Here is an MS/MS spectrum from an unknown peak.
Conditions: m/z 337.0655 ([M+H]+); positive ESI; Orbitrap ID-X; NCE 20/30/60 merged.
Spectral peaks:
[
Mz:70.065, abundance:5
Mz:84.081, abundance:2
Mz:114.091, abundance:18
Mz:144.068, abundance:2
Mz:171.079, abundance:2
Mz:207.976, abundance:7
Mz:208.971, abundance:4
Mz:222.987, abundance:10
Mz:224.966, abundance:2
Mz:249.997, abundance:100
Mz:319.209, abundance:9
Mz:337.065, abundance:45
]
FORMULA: C14H17BrN4O
NAME: 6-bromo-N-[2-(morpholin-4-yl)ethyl]quinazolin-2-amine
SMILES: Brc1ccc2nc(NCCN3CCOCC3)ncc2c1
